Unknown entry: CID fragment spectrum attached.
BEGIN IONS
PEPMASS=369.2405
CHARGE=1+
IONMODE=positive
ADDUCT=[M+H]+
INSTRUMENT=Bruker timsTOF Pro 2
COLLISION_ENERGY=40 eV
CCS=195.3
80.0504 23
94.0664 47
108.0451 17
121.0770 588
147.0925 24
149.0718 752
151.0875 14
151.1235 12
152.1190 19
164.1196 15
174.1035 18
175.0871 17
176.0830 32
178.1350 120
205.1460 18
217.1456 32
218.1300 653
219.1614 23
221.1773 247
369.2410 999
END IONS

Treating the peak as [M+H]+ leaves a neutral of 369.2405 - 1.0073 = 368.2332 Da.
35 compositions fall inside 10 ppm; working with C20H28N6O (+2.1 ppm; RDBE 10).
Which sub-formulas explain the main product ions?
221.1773 C12H21N4+, loss of C8H8N2O
218.1300 C12H16N3O+, loss of C8H13N3
217.1456 C12H17N4+, loss of C8H12N2O
178.1350 C10H16N3+, loss of C10H13N3O
176.0830 C9H10N3O+, loss of C11H19N3
149.0718 C8H9N2O+, loss of C12H20N4
121.0770 C7H9N2+, loss of C13H20N4O
Substructure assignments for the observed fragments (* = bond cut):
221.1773 *N1CCN(c2cc(C)nc(C(C)C)n2)CC1
218.1300 *CCN(CC*)C(=O)c1cn(C)nc1C1CC1
217.1456 *N1CCN(c2cc(C)nc(C(C)C)n2)CC1
149.0718 *C(=O)c1cn(C)nc1C1CC1
Final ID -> Cc1cc(N2CCN(C(=O)c3cn(C)nc3C3CC3)CC2)nc(C(C)C)n1 | C20H28N6O
